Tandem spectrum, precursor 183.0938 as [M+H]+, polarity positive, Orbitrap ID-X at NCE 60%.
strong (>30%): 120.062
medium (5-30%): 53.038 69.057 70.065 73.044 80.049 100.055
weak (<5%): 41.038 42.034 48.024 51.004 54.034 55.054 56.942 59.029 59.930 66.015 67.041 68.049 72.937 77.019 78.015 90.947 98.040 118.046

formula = C6H12F2N2O2
smiles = NCCCC(N)(C(=O)O)C(F)F
name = Eflornithine
